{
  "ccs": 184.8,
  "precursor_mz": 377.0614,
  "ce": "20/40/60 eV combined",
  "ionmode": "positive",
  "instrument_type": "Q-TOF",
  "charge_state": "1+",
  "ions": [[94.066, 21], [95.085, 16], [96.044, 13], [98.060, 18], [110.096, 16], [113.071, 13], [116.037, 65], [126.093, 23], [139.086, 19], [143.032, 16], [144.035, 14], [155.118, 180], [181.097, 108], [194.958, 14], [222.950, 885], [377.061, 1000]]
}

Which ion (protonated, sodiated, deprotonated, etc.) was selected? [M+H]+
Elemental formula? C16H17BrN4O2
Which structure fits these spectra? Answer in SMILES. C12(CCN(C(=O)c3c[nH]c4ncc(Br)cc34)CC1)CNC(=O)C2
